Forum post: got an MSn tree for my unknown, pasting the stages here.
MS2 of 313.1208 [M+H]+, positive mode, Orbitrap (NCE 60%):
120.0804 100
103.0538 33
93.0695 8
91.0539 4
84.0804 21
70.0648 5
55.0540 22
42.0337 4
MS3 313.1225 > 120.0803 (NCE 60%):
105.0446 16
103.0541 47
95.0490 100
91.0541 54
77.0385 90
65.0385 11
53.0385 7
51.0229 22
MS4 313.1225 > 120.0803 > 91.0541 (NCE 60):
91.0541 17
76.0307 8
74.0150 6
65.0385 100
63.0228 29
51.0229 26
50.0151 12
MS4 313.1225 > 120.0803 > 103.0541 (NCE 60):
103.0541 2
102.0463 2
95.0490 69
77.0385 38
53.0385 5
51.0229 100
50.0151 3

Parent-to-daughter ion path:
C14H21N2O4S+ -(C6H11NO4S)-> C8H10N+ -(CH3N)-> C7H7+
C14H21N2O4S+ -(C6H11NO4S)-> C8H10N+ -(H3N)-> C8H7+
formula	C14H20N2O4S
name	(2R)-2-{[(2-methylpyrrolidin-1-yl)sulfonyl]amino}-3-phenylpropanoic acid
smiles	N1(S(=O)(=O)NC(Cc2ccccc2)C(=O)O)CCCC1C
